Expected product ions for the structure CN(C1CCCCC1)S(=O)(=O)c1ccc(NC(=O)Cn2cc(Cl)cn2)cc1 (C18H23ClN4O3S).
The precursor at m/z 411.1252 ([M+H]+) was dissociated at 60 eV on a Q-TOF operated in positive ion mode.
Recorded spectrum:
**+++ [> 30 %]** 104.050 [C7H6N+], 115.006 [C4H4ClN2+]
**++ [5–30 %]** 77.039 [C6H5+], 87.995, 120.045 [C7H6NO+], 132.045 [C8H6NO+]
**+ [≤ 5 %]** 92.050 [C6H6N+], 108.044
